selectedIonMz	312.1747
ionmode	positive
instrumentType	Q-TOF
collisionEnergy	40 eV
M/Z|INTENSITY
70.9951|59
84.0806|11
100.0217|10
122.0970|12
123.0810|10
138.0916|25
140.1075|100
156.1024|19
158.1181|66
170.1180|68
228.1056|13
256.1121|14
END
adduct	[M+H]+
formula	C15H25N3O2S
name	tert-butyl 3-{1-[(1,2,3-thiadiazol-4-yl)methyl]piperidin-2-yl}propanoate
smiles	C1CCCC(CCC(=O)OC(C)(C)C)N1Cc1csnn1
